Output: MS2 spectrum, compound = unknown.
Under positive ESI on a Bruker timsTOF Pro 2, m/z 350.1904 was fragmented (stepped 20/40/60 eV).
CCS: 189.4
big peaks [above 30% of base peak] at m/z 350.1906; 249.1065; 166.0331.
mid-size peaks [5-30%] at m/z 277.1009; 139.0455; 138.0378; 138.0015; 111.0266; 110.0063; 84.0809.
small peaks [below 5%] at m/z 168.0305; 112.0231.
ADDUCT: [M+H]+
FORMULA: C18H27N3O2S
SMILES: CCSc1cc(C(=O)N2CCCCC2C(=O)NC(C)(C)C)ccn1
